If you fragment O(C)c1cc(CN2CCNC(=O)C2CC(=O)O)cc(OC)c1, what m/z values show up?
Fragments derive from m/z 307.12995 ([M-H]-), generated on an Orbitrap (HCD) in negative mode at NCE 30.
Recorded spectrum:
41.99808,0.02 <CNO->
70.02927,0.03 <C3H4NO->
72.04488,0.02 <C3H6NO->
111.05584,1.00 <C5H7N2O->
151.07575,0.15 <C9H11O2->
155.04553,0.03 <C6H7N2O3->
263.13925,0.10 <C14H19N2O3->
307.12936,0.03 <C15H19N2O5->
